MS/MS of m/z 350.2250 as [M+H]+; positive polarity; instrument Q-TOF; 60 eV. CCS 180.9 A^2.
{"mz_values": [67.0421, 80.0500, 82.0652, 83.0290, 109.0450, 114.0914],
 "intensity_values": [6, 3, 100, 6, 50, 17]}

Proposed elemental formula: C19H28FN3O2. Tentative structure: COC1CC(C(=O)NC2CCN(Cc3ccc(F)cc3)CC2)N(C)C1.
